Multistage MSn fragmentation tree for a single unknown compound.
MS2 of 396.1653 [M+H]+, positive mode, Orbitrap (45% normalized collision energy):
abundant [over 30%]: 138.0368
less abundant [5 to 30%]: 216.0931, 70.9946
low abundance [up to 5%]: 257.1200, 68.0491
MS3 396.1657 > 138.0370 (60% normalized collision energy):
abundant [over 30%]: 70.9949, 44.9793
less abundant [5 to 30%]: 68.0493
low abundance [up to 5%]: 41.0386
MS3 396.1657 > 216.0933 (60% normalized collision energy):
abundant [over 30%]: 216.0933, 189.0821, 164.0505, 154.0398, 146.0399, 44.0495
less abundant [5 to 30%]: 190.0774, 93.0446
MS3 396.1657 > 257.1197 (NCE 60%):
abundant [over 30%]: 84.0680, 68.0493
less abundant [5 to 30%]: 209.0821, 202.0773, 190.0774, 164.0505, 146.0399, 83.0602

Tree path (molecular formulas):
C21H23FN5S+ -(C14H15FN4)-> C7H8NS+
C21H23FN5S+ -(C9H12N2S)-> C12H11FN3+
C21H23FN5S+ -(C7H9NS)-> C14H14FN4+
What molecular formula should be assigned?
C21H22FN5S
Candidate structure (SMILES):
Fc1c(-c2ccccc2)ncnc1N1CCN(Cc2csc(C3CC3)n2)CC1
